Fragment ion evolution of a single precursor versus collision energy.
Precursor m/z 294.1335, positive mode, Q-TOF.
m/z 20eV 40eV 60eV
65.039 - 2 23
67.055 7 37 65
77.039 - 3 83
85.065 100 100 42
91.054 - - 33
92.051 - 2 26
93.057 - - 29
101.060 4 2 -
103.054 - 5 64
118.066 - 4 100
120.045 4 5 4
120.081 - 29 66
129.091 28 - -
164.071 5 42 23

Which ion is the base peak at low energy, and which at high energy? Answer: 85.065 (C5H9O+) and 118.066 (C8H8N+), respectively.
Adduct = [M+H]+
Formula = C15H19NO5
Name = 4-{2-[(oxolan-2-yl)methoxy]propanamido}benzoic acid
Smiles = CC(OCC1CCCO1)C(=O)Nc1ccc(C(=O)O)cc1
